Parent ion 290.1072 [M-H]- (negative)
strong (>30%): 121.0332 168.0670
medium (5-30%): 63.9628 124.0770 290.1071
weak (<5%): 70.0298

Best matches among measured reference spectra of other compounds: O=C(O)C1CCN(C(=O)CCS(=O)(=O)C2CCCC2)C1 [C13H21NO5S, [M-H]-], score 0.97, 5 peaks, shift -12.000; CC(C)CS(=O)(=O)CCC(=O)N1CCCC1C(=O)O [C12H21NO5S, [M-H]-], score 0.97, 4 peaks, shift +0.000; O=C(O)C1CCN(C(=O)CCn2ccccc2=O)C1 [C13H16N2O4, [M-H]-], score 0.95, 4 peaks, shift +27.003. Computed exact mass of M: 291.1140. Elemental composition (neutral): C12H21NO5S. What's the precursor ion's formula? C12H20NO5S-. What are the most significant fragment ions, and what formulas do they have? 168.0670 C8H10NO3-, 124.0770 C7H10NO-, 121.0332 C4H9O2S-, 63.9628 O2S-. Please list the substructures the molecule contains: carboxylic acid, amide, sulfone, pyrrolidine. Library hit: 1-[3-(2-methylpropanesulfonyl)propanoyl]pyrrolidine-3-carboxylic acid. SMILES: CC(C)CS(=O)(=O)CCC(=O)N1CCC(C(=O)O)C1. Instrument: Bruker timsTOF Pro 2. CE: 20/40/60 eV combined. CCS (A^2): 164.1.
